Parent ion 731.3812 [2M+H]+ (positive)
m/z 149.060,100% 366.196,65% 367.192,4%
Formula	C20H23N5O2
Precursor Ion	C40H47N10O4+
Fragments	149.060 C9H9O2+
Smiles	CCOc1cccc(C(=O)N2CCC(Nc3ccc4nc(C)cn4n3)C2)c1
Name	1-(3-ethoxybenzoyl)-N-{2-methylimidazo[1,2-b]pyridazin-6-yl}pyrrolidin-3-amine
Instrument	Bruker timsTOF Pro 2
Collision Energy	60 eV
Ccs	266.3
